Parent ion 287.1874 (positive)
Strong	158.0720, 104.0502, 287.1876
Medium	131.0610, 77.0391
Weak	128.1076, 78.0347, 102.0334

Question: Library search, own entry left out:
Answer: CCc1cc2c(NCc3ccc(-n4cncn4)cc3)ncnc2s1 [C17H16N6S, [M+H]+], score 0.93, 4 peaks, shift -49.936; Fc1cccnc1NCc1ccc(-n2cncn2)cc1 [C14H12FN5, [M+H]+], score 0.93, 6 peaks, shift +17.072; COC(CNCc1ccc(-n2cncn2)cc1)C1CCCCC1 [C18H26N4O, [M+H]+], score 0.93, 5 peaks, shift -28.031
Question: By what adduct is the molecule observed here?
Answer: [M+H]+
Question: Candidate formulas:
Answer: C16H22N4O (+2.7 ppm), C10H24F2N4O3 (-5.3 ppm), C15H26O5 (+7.3 ppm); 11 CHNOPSFCl formulas within 10 ppm
Question: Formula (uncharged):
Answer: C16H22N4O
Question: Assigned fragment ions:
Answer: 158.0720 C9H8N3+, 128.1076 C7H14NO+, 104.0502 C7H6N+, 77.0391 C6H5+
Question: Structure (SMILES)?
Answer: OCC1CCCCN(Cc2ccc(-n3cncn3)cc2)C1
Question: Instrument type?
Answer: Bruker timsTOF Pro 2
Question: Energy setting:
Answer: stepped 20/40/60 eV
Question: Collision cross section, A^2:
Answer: 238.0
